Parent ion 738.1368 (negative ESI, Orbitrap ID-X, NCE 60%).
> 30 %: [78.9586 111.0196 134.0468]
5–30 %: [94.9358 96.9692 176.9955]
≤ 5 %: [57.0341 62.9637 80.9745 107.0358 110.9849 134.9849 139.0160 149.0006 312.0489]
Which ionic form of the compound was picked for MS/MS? [M+Cl]-. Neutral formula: C25H34N7O13PS. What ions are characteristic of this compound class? 134.0468 = deprotonated adenine; 96.9692 = dihydrogen phosphate; 78.9586 = metaphosphate. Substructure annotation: alcohol; methoxy; imidazole; pyrimidine. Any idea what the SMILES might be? c1(N)ncnc2c1ncn2C1CC(O)C(COP(=O)(OC2C(CO)OC(n3ccc(=O)[nH]c3=O)C2OC)SCOC(=O)OC(C)C)O1. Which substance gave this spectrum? Inarigivir soproxil.
